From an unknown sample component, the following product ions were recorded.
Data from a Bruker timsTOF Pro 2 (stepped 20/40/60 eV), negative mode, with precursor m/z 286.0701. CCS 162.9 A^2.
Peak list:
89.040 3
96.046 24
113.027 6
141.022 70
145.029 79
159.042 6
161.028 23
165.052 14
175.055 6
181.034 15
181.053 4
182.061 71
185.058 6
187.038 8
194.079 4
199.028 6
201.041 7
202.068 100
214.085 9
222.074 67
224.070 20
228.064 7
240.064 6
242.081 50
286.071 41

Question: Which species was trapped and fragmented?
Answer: [M-H]-
Question: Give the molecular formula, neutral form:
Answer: C13H12F3NO3
Question: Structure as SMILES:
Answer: O=C(c1cccc(C(F)(F)F)c1)N(CC=C)CC(=O)O
